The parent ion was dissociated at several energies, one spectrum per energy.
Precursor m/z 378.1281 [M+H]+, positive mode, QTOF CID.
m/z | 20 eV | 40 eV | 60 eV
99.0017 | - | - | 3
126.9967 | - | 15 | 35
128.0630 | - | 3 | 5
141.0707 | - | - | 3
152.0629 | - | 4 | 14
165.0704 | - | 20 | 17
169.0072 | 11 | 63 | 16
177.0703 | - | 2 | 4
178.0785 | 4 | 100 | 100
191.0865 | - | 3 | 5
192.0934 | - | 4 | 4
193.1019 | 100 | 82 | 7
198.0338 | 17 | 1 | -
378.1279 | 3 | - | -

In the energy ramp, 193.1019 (C15H13+) starts as the base peak and 178.0785 (C14H10+) ends as it.
Composition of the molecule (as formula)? C21H19N3O2S
Name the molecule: N-{4-[4-(naphthalen-1-yl)-1,2,3,6-tetrahydropyridine-1-carbonyl]-1,3-thiazol-2-yl}acetamide
Best-matching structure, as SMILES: CC(=O)Nc1nc(C(=O)N2CC=C(c3cccc4ccccc34)CC2)cs1
